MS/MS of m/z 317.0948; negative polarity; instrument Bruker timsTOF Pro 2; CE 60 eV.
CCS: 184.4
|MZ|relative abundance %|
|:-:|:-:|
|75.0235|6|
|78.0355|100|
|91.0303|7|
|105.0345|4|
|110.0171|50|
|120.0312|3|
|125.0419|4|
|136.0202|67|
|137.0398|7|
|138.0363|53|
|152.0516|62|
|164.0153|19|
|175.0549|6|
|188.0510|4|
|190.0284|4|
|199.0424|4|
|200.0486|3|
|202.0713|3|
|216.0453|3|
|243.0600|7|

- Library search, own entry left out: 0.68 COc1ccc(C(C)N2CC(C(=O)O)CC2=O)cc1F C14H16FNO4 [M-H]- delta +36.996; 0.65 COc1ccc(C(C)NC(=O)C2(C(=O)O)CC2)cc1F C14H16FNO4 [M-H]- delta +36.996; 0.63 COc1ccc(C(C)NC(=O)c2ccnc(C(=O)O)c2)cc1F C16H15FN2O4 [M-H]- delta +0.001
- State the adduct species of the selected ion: [M-H]-
- Molecular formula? C16H15FN2O4
- Precursor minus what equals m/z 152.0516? C8H7NO3
- What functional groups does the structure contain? carboxylic acid, amide, methoxy, benzene ring, pyridine, aryl fluoride
- Structure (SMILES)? COc1ccc(C(C)NC(=O)c2cccc(C(=O)O)n2)cc1F
